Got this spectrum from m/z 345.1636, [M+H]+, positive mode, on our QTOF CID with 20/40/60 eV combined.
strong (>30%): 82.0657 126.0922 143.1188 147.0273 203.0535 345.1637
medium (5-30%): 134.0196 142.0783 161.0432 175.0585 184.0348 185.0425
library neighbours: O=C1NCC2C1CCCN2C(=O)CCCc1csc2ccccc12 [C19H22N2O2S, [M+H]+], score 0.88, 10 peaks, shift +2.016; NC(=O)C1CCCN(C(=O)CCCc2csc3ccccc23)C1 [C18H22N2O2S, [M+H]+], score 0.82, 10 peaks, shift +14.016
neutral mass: 344.1558
formula: C19H24N2O2S
precursor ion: C19H25N2O2S+
fragments: 203.0535 C12H11OS+; 185.0425 C12H9S+; 175.0585 C11H11S+; 161.0432 C10H9S+; 147.0273 C9H7S+; 143.1188 C7H15N2O+; 126.0922 C7H12NO+; 82.0657 C5H8N+
groups: amide; benzene ring; piperidine; thiophene
smiles: NC(=O)CC1CCN(C(=O)CCCc2csc3ccccc23)CC1
